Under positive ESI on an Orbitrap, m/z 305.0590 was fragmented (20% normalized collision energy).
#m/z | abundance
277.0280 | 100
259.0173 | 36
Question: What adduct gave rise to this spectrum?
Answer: [M+H]+
Question: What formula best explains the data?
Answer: C14H12N2O4S
Question: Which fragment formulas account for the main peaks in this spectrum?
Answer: 277.0280 C12H9N2O4S+, 259.0173 C12H7N2O3S+
Question: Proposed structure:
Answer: CCOC(=O)c1cnc2sc3cc(OC)ccc3n2c1=O
